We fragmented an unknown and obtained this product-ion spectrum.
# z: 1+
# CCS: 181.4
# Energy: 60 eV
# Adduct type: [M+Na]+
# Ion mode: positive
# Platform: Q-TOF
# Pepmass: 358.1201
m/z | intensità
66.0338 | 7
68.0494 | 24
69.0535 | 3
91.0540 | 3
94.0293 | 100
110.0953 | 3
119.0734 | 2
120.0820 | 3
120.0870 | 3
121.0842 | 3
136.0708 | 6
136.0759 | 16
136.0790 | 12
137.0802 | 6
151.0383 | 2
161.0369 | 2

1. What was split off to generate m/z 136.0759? C8H11N2NaO2S
2. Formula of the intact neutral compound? C16H21N3O3S
3. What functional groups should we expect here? amide; sulfonamide; benzene ring
4. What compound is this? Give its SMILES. CC(C)n1cccc1C(=O)NCc1ccc(CS(N)(=O)=O)cc1
